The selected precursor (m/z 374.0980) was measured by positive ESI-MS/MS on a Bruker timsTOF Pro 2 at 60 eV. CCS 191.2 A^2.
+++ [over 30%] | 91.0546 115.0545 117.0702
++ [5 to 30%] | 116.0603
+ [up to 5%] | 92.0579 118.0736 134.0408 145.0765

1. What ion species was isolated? [M+H]+
2. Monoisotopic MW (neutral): 373.0896
3. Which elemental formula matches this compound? C18H16FN3O3S
4. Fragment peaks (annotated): 117.0702 C9H9+; 115.0545 C9H7+; 91.0546 C7H7+
5. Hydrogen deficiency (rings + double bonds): 12
6. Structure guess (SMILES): c1cc2c(cc1S(=O)(=O)Nc1nnc(-c3cc(F)ccc3C)o1)CCC2
